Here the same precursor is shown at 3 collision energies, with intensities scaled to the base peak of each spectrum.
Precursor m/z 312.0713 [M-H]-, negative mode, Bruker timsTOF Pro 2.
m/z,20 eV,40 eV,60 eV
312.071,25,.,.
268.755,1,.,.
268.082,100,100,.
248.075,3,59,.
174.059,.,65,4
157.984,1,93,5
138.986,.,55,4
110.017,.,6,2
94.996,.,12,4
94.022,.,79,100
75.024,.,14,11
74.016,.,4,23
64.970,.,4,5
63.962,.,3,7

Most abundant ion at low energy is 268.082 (C13H15FNO2S-); at high energy it is 94.022 (C6H3F-).
Major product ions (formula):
268.082 C13H15FNO2S-; 248.075 C13H14NO2S-; 174.059 C7H12NO2S-; 157.984 C6H3FO2S-; 138.986 C6H3O2S-; 94.022 C6H3F-; 75.024 C6H3-; 74.016 C6H2-
MolecularFormula:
C14H16FNO4S
Can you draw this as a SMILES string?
O=C(O)c1ccc(S(=O)(=O)N2CC3CCCC3C2)c(F)c1
What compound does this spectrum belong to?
3-fluoro-4-{octahydrocyclopenta[c]pyrrole-2-sulfonyl}benzoic acid
